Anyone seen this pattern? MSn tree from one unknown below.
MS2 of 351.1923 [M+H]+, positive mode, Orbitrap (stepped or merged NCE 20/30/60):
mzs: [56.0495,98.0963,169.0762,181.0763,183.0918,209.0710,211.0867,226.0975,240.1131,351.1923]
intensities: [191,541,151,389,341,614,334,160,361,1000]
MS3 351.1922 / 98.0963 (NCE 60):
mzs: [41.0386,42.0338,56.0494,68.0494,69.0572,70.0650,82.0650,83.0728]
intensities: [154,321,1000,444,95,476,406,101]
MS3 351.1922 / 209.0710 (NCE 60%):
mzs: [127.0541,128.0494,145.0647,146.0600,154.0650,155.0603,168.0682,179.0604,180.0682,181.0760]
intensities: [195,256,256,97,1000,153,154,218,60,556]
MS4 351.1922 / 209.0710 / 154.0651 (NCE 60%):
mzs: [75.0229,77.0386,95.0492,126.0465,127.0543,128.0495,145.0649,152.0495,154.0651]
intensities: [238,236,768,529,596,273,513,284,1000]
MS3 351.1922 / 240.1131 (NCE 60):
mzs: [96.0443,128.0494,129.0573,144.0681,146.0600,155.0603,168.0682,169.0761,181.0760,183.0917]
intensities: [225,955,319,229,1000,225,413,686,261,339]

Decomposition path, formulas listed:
C19H23N6O+, minus C13H11N5O gives C6H12N+
{"formula": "C19H22N6O", "smiles": "c1(C(=O)N2CCC(C)(CN)C2)nnn(-c2ccc3ncccc3c2)c1C"}
